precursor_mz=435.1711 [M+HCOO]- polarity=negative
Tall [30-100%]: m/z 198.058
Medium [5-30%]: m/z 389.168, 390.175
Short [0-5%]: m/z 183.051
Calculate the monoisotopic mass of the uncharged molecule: 390.1726. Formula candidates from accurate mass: C19H26N4O3S (+0.9 ppm), C17H33Cl2FO4 (-2.8 ppm), C18H31ClN2O3S (-3.8 ppm), C17H25F3N4OS (+7.1 ppm); 106 CHNOPSFCl formulas within 10 ppm. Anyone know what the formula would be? C19H26N4O3S. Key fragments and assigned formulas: 390.175 C19H26N4O3S-; 389.168 C19H25N4O3S-; 198.058 C9H12NO2S-. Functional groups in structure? amide, sulfonamide, benzene ring, piperidine, pyrazole. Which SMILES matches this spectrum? CC(C)c1cccc(S(=O)(=O)N2CCCC(c3nn(C)cc3C(N)=O)C2)c1. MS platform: Bruker timsTOF Pro 2. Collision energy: 40 eV. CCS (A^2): 210.9.
